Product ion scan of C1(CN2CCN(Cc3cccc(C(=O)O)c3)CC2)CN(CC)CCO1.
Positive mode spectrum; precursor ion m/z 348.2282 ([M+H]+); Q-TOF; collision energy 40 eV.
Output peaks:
128.108 100
233.129 65
135.045 51
86.097 29
190.087 25
102.092 24
348.229 21
99.093 13
84.082 13
98.085 7
178.087 6
82.066 6
100.077 6
110.097 4
70.066 4
211.168 4
